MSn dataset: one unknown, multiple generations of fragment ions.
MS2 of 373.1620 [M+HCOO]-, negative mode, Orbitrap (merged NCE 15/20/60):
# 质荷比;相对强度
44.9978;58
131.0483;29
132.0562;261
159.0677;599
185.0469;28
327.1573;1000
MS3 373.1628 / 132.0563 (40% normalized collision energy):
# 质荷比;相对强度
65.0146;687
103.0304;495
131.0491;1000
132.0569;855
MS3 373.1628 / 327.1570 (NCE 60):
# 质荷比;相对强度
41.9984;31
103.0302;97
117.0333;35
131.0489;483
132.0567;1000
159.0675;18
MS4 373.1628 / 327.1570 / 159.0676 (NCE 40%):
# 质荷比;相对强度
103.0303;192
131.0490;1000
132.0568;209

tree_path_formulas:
C17H21N6O4-, minus C10H15N3O4 gives C7H6N3-
C17H21N6O4-, minus CH2O2 gives C16H19N6O2-, minus C8H12N2O2 gives C8H7N4-
FORMULA	C16H20N6O2
SMILES	CN1CC(CCNC(=O)Nc2cnn(-c3ccncc3)c2)CC1=O
NAME	3-[2-(1-methyl-5-oxopyrrolidin-3-yl)ethyl]-1-[1-(pyridin-4-yl)-1H-pyrazol-4-yl]urea
